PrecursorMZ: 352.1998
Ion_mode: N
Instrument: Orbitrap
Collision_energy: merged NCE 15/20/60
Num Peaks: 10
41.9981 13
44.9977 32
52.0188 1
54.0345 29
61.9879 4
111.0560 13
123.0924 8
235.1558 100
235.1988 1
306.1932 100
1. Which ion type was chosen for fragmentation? [M+HCOO]-
2. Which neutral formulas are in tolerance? C12H26FN5O3 (-1.2 ppm), C15H25N5O2 (+2.5 ppm), C13H30N3O3P (-2.9 ppm), C14H30ClN3O2 (-3.4 ppm), C15H33NOS2 (+4.0 ppm)
3. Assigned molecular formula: C15H25N5O2
4. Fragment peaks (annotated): 306.1932 C15H24N5O2-, 235.1558 C12H19N4O-, 54.0345 C3H4N-
5. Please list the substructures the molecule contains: amide; urea; pyrrolidine; pyrazole
6. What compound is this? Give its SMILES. CCNC(=O)N1CCC(NC(=O)c2cc(C(C)C)nn2C)C1
